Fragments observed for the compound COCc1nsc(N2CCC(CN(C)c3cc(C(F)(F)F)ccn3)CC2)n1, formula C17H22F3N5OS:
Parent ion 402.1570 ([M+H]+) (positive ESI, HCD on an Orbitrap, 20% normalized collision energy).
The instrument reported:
(402.1558,100)
(370.1295,18)
(226.1005,11)
(194.0743,8)
(114.0911,3)
(169.1332,3)
